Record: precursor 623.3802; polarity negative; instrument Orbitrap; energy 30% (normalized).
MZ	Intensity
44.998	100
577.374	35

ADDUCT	[M+HCOO]-
CANDIDATE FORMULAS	C33H54O8 (+0.2 ppm), C26H54N6O6S (-1.0 ppm), C24H48F2N10O4 (-1.4 ppm), C32H52F2N4OS (-1.7 ppm), C22H53F2N8O5P (-4.3 ppm); 80 CHNOPSFCl formulas within 5 ppm
FORMULA	C33H54O8
PRECURSOR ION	C34H55O10-
FRAGMENTS	577.374 C33H53O8-; 44.998 CHO2-
CLASS	Lipids and lipid-like molecules > Steroids and steroid derivatives
GROUPS	alcohol; glycoside; steroid-type tetracycle
SMILES	CC1CCC2(OC1)OC1CC3C4CCC5CC(OC6OC(CO)C(O)C(O)C6O)CCC5(C)C4CCC3(C)C1C2C
NAME	TIMOSAPONIN A1
REPORTED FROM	Anemarrhena asphodeloides, Solanum melongena, Solanum lyratum
